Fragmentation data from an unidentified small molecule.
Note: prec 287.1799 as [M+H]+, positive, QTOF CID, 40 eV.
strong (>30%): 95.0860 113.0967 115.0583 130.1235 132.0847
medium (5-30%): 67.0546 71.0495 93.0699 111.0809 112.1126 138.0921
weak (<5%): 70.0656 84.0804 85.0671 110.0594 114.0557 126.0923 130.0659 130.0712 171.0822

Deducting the [M+H]+ adduct from the precursor gives 287.1799 - 1.0073 = 286.1726 Da.
Within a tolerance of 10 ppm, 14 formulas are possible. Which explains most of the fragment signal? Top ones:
C14H26N2O2S +3.9 ppm, 96%
C9H24F2N6S -8.7 ppm, 39%
C7H23FN8OS +9.3 ppm, 72%
C11H22N6O3 -9.5 ppm, 60%
The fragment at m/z 114.0557 argues against C7H23FN8OS, since only C14H26N2O2S gives a fit, namely C5H8NO2+.
The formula C14H26N2O2S best accounts for the observed fragments, at +3.9 ppm and RDBE 3.
Taking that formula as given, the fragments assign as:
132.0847 C6H14NS+, loss of C8H13NO2
130.1235 C7H16NO+, loss of C7H11NOS
115.0583 C6H11S+, loss of C8H16N2O2
113.0967 C7H13O+, loss of C7H14N2OS
111.0809 C7H11O+, loss of C7H16N2OS
95.0860 C7H11+, loss of C7H16N2O2S
71.0495 C4H7O+, loss of C10H20N2OS
Bond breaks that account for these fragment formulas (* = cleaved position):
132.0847 *NC1CCC(SC)C1
130.1235 *NCCC1CCCCO1
115.0583 *C1CCC(SC)C1
113.0967 *CCC1CCCCO1
Solution: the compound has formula C14H26N2O2S and SMILES CSC1CCC(NC(=O)NCCC2CCCCO2)C1.
